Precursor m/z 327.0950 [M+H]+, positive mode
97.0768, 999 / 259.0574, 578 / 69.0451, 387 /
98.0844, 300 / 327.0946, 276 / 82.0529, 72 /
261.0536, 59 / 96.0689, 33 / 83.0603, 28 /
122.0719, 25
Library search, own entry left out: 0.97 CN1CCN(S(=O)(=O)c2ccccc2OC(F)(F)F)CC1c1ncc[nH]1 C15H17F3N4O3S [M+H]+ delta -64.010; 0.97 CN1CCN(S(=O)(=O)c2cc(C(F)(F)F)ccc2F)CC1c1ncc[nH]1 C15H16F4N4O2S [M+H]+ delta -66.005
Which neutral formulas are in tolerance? C19H16FO2P (+1.6 ppm), C13H18N4O2S2 (+1.9 ppm), C11H23N2O3PS2 (-3.2 ppm), C11H18O11 (+8.6 ppm); 81 CHNOPSFCl formulas within 10 ppm
Elemental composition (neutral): C13H18N4O2S2
What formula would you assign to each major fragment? 259.0574 C10H15N2O2S2+, 98.0844 C5H10N2+, 97.0768 C5H9N2+, 82.0529 C4H6N2+, 69.0451 C3H5N2+
What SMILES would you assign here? Cc1ccc(S(=O)(=O)N2CCN(C)C(c3ncc[nH]3)C2)s1
MS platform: Bruker timsTOF Pro 2
Collision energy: 20/40/60 eV combined
CCS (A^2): 169.3
